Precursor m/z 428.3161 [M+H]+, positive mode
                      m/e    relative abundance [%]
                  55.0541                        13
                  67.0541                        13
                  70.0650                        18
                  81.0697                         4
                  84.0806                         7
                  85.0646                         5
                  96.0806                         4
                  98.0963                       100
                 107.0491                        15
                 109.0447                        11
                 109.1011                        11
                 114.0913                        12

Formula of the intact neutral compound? C27H41NO3
Based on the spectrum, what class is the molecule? Steroids and steroid derivatives / Steroidal alkaloids
Report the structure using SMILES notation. CC1=C2CC3C(CC(=O)C4CC(O)CCC43C)C2CCC12OC1CC(C)CNC1C2C
Title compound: Peimisine
Q: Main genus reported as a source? Fritillaria
Instrument: Orbitrap ID-X
CE: NCE 60%
